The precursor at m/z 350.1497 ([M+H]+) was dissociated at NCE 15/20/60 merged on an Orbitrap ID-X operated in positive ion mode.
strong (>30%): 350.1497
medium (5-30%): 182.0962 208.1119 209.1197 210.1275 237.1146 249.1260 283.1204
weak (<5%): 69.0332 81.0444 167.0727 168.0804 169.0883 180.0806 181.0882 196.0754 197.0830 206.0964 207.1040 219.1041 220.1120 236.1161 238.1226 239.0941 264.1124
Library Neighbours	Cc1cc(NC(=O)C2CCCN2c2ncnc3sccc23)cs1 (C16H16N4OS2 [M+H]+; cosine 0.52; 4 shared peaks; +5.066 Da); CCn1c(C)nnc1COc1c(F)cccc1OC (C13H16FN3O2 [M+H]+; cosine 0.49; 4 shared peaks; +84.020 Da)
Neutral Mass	349.1426
Formula	C20H19N3O3
Precursor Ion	C20H20N3O3+
Fragments	210.1275 C15H16N+; 209.1197 C15H15N+; 208.1119 C15H14N+
Groups	carboxylic acid, benzene ring, pyridine, pyrazole
Smiles	O=C(O)C1CCOC1c1cncc(-c2cccc(Cn3cccn3)c2)c1
Name	rac-(2R,3R)-2-(5-{3-[(1H-pyrazol-1-yl)methyl]phenyl}pyridin-3-yl)oxolane-3-carboxylic acid
